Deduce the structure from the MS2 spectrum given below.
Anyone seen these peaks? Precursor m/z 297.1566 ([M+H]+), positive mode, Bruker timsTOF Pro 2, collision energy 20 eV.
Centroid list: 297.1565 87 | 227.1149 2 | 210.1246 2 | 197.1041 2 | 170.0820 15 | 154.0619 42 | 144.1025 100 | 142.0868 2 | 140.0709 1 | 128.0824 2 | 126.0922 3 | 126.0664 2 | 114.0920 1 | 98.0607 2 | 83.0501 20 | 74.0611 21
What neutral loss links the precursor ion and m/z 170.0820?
C5H9N3O
Proposed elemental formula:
C13H20N4O4
What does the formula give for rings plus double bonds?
6
Groups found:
methoxy; urea; morpholine; pyrazole
Which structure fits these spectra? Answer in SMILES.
C1COC2(CCOC2)CN1C(=O)Nc1cn(C)nc1OC
